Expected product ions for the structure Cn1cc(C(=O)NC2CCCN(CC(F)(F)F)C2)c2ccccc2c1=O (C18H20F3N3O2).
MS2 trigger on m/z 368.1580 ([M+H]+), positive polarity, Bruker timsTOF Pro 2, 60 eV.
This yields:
x: [186.0554, 89.0389, 158.0604, 131.0495, 143.0370, 103.0544, 117.0337, 130.0654]
abundance: [100, 72, 47, 47, 16, 15, 7, 6]
Ion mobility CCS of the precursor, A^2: 185.1
